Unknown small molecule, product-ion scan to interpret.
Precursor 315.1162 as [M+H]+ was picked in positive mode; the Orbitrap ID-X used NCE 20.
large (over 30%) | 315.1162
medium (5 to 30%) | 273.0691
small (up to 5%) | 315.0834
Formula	C17H18N2O2S
Groups	amide; lactam; benzene ring; thiophene
Smiles	CCCN1C(=O)CCc2cc(NC(=O)c3cccs3)ccc21
